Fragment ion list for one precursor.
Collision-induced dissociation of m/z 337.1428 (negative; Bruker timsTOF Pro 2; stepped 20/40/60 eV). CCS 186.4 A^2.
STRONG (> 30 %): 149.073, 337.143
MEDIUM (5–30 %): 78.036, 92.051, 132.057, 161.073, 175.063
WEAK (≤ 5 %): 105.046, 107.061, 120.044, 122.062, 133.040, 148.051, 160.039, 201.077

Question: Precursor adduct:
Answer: [M-H]-
Question: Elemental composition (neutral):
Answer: C17H18N6O2
Question: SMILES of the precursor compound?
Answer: c1(-c2cccnc2NCCC(=O)NCc2ccncc2)nc(C)no1
